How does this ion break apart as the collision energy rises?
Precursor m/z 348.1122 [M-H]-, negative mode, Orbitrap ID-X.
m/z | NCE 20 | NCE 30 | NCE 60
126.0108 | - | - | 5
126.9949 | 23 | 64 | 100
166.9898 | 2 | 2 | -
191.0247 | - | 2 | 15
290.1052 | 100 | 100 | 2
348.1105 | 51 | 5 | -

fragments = 290.1052 C15H17ClN3O-
formula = C17H20ClN3O3
smiles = O=C(COc1ccc(Cl)cc1)Nc1cnn(CC2CCOCC2)c1
